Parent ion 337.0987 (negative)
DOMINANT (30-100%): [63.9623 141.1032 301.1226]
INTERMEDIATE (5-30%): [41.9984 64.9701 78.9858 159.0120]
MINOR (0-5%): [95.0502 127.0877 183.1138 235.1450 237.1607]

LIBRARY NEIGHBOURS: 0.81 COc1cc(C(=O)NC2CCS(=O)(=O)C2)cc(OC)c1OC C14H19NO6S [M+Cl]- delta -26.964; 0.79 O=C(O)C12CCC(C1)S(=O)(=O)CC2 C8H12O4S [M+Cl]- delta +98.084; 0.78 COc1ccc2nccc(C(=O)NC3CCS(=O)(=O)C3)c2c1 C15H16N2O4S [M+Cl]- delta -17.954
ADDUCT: [M+Cl]-
CANDIDATE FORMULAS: C13H22N2O4S (-2.4 ppm), C15H23ClO4 (+2.7 ppm), C14H23O5P (+3.3 ppm), C13H19F5O2 (-4.0 ppm); 22 CHNOPSFCl formulas within 5 ppm
FORMULA: C13H22N2O4S
NEUTRAL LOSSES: ClH (hydrogen chloride) to 301.1226
SMILES: O=C(CC1CCS(=O)(=O)C1)NNC(=O)C1CCCCC1
INSTRUMENT: Orbitrap ID-X, MSn scans merged into one pseudo-MS2
COLLISION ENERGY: merged NCE 15/20/40/60
